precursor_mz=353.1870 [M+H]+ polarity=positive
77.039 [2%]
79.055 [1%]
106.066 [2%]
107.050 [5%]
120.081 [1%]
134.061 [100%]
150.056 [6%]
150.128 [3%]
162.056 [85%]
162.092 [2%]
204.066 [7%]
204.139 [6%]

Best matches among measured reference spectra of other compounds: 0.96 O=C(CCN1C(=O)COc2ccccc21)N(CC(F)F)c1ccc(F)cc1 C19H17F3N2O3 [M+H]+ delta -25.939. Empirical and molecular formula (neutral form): C21H24N2O3. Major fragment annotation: 204.139 C13H18NO+; 204.066 C11H10NO3+; 162.056 C9H8NO2+; 150.056 C8H8NO2+; 134.061 C8H8NO+. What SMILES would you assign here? CC(C)c1ccc(N(C)C(=O)CCN2C(=O)COc3ccccc32)cc1. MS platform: Bruker timsTOF Pro 2. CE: 40 eV. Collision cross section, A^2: 189.0.
